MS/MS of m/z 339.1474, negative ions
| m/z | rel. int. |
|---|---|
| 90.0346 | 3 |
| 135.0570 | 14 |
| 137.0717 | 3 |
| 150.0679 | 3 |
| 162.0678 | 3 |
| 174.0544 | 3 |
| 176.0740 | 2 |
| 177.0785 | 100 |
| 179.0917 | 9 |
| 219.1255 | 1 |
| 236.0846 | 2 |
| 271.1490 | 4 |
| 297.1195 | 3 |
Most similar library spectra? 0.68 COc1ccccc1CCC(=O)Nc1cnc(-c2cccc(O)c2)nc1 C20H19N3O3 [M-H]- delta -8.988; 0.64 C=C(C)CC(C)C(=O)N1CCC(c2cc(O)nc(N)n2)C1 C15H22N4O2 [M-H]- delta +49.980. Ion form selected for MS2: [M-H]-. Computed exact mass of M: 340.1535. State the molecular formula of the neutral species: C18H20N4O3. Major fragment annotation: 177.0785 C8H9N4O-; 135.0570 C7H7N2O-. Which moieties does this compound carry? amide, benzene ring, pyrrolidine, pyrimidine. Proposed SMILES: C=CCOc1ccccc1C(=O)N1CCC(c2cc(O)nc(N)n2)C1. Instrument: Bruker timsTOF Pro 2. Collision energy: 40 eV. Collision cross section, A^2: 196.1.
